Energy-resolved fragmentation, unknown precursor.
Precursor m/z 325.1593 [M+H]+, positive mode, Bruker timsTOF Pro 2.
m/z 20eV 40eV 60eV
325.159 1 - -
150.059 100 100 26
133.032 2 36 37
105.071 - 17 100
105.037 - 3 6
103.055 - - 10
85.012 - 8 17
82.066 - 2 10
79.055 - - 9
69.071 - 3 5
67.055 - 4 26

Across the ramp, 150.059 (C5H12NO2S+) is the base peak at the low end and 105.071 (C8H9+) at the high end.
Can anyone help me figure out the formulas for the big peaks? 150.059 C5H12NO2S+, 133.032 C5H9O2S+, 105.071 C8H9+, 85.012 C4H5S+, 82.066 C5H8N+, 67.055 C5H7+. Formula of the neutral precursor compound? C16H24N2O3S. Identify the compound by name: 3-[(1,1-dioxo-1lambda6-thiolan-2-yl)methyl]-1-[2-(3-methylphenyl)propyl]urea. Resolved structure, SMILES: Cc1cccc(C(C)CNC(=O)NCC2CCCS2(=O)=O)c1.
